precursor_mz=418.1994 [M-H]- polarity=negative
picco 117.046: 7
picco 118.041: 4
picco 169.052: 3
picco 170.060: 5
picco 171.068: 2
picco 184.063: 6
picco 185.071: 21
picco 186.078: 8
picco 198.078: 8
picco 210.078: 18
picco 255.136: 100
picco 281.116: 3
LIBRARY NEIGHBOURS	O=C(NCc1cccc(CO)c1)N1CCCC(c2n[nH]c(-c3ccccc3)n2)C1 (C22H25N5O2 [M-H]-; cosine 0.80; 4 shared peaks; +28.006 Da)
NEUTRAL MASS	419.2070
FORMULA	C22H25N7O2
SMILES	c1ccc(OCC)c(NC(=O)N2CCN(c3ccc(Nc4cccnc4)nn3)CC2)c1
INSTRUMENT	Orbitrap ID-X, MSn scans merged into one pseudo-MS2
COLLISION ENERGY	NCE 15/20/30/40/60 merged
